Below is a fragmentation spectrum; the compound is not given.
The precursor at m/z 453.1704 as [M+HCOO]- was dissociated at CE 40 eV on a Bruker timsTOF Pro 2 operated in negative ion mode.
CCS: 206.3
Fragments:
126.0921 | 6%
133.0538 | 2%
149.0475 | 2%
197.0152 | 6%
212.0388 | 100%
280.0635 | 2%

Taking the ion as [M+HCOO]-, the neutral mass is 453.1704 - 44.9982 = 408.1722 Da.
Elemental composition C20H28N2O5S (+0.7 ppm, RDBE 8), picked from 138 formulas within 10 ppm.
Main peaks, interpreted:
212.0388 C9H10NO3S-, loss of C12H19NO4
197.0152 C8H7NO3S-, loss of C13H22NO4
126.0921 C7H12NO-, loss of C14H17NO6S
Substructures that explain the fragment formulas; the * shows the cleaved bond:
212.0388 *N1CCOc2ccc(S(C)(=O)=O)cc21
197.0152 *N1CCOc2ccc(S(*)(=O)=O)cc21
126.0921 *NC(=O)C1CCCCC1
The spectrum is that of N-[4-(6-methanesulfonyl-3,4-dihydro-2H-1,4-benzoxazin-4-yl)-4-oxobutan-2-yl]cyclohexanecarboxamide, C20H28N2O5S, SMILES CC(CC(=O)N1CCOc2ccc(S(C)(=O)=O)cc21)NC(=O)C1CCCCC1.
